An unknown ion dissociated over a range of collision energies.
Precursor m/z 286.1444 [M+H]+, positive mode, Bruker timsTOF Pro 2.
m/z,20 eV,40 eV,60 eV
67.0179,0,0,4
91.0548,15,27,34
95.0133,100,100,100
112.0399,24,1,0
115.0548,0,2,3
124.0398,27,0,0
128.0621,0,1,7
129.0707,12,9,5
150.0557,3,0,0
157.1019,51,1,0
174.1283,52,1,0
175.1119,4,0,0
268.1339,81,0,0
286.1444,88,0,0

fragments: 268.1339 C17H18NO2+, 174.1283 C12H16N+, 157.1019 C12H13+, 129.0707 C10H9+, 124.0398 C6H6NO2+, 112.0399 C5H6NO2+, 95.0133 C5H3O2+, 91.0548 C7H7+
formula: C17H19NO3
smiles: c1cocc1C(=O)N1CCCC1(CO)Cc1ccccc1
name: [2-benzyl-1-(furan-3-carbonyl)pyrrolidin-2-yl]methanol
